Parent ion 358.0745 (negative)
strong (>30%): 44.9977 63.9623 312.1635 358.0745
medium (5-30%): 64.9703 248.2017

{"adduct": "[M+Cl]-", "neutral_mass": "323.1052", "formula": "C13H17N5O3S", "smiles": "Cn1nnnc1-c1cccc(S(=O)(=O)N2CCC(CO)C2)c1", "instrument": "Orbitrap ID-X, MSn scans merged into one pseudo-MS2", "collision_energy": "NCE 15/20/40/60 merged"}
